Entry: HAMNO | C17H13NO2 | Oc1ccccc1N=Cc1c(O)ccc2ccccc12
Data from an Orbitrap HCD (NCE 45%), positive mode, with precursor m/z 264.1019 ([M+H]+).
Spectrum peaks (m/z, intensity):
tall, over 30%: 120.044 [C7H6NO+] | medium, 5 to 30%: 264.102 [C17H14NO2+] 247.076 [C17H11O2+] 170.060 [C11H8NO+] 157.065 145.065 [C10H9O+] 129.070 [C10H9+] 111.044 108.044 93.033 [C6H5O+] 92.049 [C6H6N+] 65.039 [C5H5+]
